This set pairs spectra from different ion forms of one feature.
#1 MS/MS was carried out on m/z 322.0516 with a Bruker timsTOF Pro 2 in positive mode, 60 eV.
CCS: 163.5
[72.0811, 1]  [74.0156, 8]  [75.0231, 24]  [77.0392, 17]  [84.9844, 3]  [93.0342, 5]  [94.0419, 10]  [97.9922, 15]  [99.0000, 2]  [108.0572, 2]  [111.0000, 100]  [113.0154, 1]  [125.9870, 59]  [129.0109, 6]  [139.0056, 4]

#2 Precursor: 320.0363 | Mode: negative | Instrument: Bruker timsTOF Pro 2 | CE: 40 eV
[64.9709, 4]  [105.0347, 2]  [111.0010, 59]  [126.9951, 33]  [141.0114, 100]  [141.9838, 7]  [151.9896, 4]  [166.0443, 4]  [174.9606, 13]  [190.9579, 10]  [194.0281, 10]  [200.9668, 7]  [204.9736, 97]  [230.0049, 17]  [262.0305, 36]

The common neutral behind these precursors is 321.0443 from 322.0516 as [M+H]+; 321.0436 from 320.0363 as [M-H]-.
Formula: C12H16ClNO5S
Fragments: from the [M+H]+ precursor, 129.0109 C6H6ClO+, 111.0000 C6H4Cl+, 77.0392 C6H5+, 75.0231 C6H3+, 74.0156 C6H2+
Smiles: CCCN(CC(=O)O)S(=O)(=O)c1ccc(Cl)cc1OC
